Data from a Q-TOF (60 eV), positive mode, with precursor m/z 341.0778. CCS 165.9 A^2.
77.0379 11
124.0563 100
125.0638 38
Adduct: [M+H]+
Candidate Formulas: C15H14F2N2O3S (+3.5 ppm), C9H17ClN6O4S (-4.5 ppm), C12H18ClF5OS (+5.3 ppm), C19H17O2PS (+5.4 ppm), C10H17FN4O4S2 (+8.8 ppm); 115 CHNOPSFCl formulas within 10 ppm
Formula: C15H14F2N2O3S
Fragments: 77.0379 C6H5+
Diagnostic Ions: 77.0379 = phenyl
Groups: amide, aniline nitrogen, sulfonamide, benzene ring, aryl fluoride
Smiles: CC(=O)Nc1cc(S(=O)(=O)N(C)c2ccccc2F)ccc1F
Name: N-{2-fluoro-5-[(2-fluorophenyl)(methyl)sulfamoyl]phenyl}acetamide
